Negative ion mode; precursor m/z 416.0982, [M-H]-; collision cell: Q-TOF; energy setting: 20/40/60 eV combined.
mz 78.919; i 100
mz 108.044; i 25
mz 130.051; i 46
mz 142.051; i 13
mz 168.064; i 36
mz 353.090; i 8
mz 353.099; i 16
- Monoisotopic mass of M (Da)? 417.1052
- Formula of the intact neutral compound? C20H24BrN3O2
- Tentative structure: COc1cc(Br)c(CNC(c2nc3ccccc3[nH]2)C(C)C)cc1OC
